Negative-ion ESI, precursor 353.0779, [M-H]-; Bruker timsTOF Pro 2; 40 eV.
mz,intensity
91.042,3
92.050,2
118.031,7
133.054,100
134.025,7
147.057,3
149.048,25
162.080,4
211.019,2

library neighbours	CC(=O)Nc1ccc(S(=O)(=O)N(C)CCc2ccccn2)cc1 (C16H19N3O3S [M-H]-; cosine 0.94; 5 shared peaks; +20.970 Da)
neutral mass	354.0850
candidate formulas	C16H16F2N2O3S (+0.6 ppm), C14H11ClN10 (-1.4 ppm), C27H11F (+2.0 ppm), C13H15ClF4N4O (-5.3 ppm), C10H19ClN6O4S (-7.1 ppm); 124 CHNOPSFCl formulas within 10 ppm
formula	C16H16F2N2O3S
fragments	133.054 C8H7NO-
groups	amide; sulfonamide; benzene ring; aryl fluoride
smiles	CC(=O)Nc1ccc(S(=O)(=O)N(C)Cc2ccc(F)c(F)c2)cc1
